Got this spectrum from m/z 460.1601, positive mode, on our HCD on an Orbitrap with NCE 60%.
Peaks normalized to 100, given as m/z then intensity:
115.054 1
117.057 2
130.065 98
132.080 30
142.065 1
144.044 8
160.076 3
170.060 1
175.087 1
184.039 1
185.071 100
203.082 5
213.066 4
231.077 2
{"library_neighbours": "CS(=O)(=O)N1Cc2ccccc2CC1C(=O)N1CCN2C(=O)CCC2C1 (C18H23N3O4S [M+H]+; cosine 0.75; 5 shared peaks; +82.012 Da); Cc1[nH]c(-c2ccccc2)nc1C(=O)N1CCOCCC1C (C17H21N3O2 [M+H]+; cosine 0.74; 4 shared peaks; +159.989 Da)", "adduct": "[M+H]+", "candidate_formulas": "C15H26F5NO9 (+0.1 ppm), C18H30N5O3PS2 (+0.1 ppm), C19H27ClF5N3S (-1.3 ppm), C24H21N5O5 (-3.1 ppm), C26H23FN3O2P (+3.6 ppm); 126 CHNOPSFCl formulas within 5 ppm", "formula": "C24H21N5O5", "fragments": "213.066 C12H9N2O2+, 203.082 C11H11N2O2+, 185.071 C11H9N2O+, 160.076 C10H10NO+, 144.044 C9H6NO+, 132.080 C9H10N+, 130.065 C9H8N+", "smiles": "CC1(c2cccc(CNC(=O)CN3C(=O)Cn4c(cc5ccccc54)C3=O)c2)NC(=O)NC1=O"}
